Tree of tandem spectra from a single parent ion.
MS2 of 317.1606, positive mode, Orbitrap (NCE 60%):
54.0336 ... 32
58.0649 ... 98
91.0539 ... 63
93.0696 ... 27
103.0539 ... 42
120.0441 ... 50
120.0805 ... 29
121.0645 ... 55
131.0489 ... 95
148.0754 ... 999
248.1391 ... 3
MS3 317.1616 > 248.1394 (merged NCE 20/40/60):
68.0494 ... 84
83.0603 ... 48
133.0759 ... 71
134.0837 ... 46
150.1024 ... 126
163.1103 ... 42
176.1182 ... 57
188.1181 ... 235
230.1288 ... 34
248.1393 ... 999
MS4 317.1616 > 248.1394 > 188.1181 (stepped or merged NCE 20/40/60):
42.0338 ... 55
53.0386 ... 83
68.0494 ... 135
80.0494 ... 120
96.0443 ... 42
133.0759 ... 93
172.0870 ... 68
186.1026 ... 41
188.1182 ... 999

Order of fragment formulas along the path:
C16H21N4O3+ -(C3H3NO)-> C13H18N3O2+ -(C2H4O2)-> C11H14N3+
{"adduct": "[M+H]+", "formula": "C16H20N4O3", "smiles": "CC(=O)NC(C)(C)c1noc(C2NCCOc3ccccc32)n1"}
